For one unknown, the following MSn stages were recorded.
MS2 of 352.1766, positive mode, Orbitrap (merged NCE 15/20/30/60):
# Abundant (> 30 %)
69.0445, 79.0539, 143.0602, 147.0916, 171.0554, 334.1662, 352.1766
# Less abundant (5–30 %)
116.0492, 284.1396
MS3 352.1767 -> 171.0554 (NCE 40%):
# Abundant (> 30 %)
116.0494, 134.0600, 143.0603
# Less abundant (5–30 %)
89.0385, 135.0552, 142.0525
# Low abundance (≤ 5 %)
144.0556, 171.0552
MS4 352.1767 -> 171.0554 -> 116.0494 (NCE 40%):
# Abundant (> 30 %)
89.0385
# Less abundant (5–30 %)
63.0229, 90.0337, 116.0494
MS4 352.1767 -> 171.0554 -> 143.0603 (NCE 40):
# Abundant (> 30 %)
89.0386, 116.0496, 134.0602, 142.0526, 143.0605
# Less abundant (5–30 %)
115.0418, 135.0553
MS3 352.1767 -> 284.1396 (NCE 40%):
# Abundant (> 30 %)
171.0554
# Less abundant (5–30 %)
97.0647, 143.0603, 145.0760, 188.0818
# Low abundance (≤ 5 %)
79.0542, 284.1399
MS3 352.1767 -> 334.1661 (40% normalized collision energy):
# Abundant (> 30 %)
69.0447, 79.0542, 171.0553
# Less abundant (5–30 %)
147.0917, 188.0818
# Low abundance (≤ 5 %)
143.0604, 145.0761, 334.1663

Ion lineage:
C19H22N5O2+ -(C9H15N3O)-> C10H7N2O+ -(C2HNO)-> C8H6N+
C19H22N5O2+ -(C9H15N3O)-> C10H7N2O+ -(CO)-> C9H7N2+
C19H22N5O2+ -(C3H4N2)-> C16H18N3O2+
C19H22N5O2+ -(H2O)-> C19H20N5O+
Q: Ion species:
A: [M+H]+
Q: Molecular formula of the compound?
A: C19H21N5O2
Q: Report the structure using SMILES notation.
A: C1(Cn2cccn2)CC(O)C(NC(=O)c2cccc(-c3ccn[nH]3)c2)C1
